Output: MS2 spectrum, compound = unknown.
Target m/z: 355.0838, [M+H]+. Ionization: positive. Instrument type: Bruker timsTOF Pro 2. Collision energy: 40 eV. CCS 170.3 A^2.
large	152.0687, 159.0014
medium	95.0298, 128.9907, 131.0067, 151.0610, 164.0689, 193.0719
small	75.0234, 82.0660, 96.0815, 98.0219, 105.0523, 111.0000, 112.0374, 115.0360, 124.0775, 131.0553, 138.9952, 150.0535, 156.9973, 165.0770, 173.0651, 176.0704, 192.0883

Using [M+H]+, the arithmetic 355.0838 - 1.0073 gives 354.0765 Da for M.
Mass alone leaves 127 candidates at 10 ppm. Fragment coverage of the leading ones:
C9H13ClF2N8O3 -0.6 ppm, 100%
C15H13F3N4OS +0.9 ppm, 100%
C10H11FN10O2S -1.7 ppm, 100%
C14H15ClF4N2O2 +2.0 ppm, 100%
C13H15F4N2O3P +2.5 ppm, 100%
Same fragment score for C14H15ClF4N2O2 and C9H13ClF2N8O3; reported formula C14H15ClF4N2O2 (error +2.0 ppm, RDBE 6).
The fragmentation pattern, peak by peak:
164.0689 C7H9F3N+, loss of C7H7ClFNO2
152.0687 C6H9F3N+, loss of C8H7ClFNO2
131.0553 C6H7F2N+, loss of C8H9ClF2NO2
82.0660 C5H8N+, loss of C9H8ClF4NO2
Formula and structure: C14H15ClF4N2O2; NC1CCC(C(F)(F)F)N(C(=O)COc2ccc(F)cc2Cl)C1
